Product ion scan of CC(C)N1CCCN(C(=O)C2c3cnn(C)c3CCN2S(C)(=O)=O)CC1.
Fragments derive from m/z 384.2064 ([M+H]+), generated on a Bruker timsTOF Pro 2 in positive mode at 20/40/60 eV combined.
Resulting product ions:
ion at 98.087, 0.02
ion at 109.077, 0.03
ion at 125.108, 0.06
ion at 134.072, 0.09
ion at 135.080, 0.05
ion at 136.088, 0.27
ion at 140.132, 0.11
ion at 214.066, 0.66
ion at 216.082, 0.05
ion at 287.119, 0.04
ion at 384.208, 1.00
Collision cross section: 183.7
